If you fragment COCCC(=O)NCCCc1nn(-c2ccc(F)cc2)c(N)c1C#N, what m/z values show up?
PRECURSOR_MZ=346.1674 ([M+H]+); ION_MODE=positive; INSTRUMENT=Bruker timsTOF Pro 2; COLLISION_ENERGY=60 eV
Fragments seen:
177.0827 100
173.0514 87 C10H6FN2+
149.0514 69
175.0573 53
201.0833 49 C12H10FN2+
215.0732 48 C11H8FN4+
174.0505 47
188.0622 44 C10H7FN3+
199.0673 40 C12H8FN2+
186.0595 29 C11H7FN2+
202.0825 28
189.0826 28 C11H10FN2+
110.0402 28
176.0658 26
122.0409 23
161.0518 22 C9H6FN2+
198.0458 20 C11H5FN3+
243.1041 20 C13H12FN4+
200.0746 19 C12H9FN2+
187.0631 19
